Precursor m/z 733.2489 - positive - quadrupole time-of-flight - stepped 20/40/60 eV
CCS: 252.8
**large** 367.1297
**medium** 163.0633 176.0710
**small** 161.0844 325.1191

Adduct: [2M+H]+
Formula: C20H18N2O5
Fragments: 367.1297 C20H19N2O5+; 325.1191 C18H17N2O4+; 176.0710 C10H10NO2+
Smiles: O=C1CCc2cc(OCC(=O)Oc3ccc4c(c3)CCC(=O)N4)ccc2N1
Name: 2-oxo-1,2,3,4-tetrahydroquinolin-6-yl 2-[(2-oxo-1,2,3,4-tetrahydroquinolin-6-yl)oxy]acetate
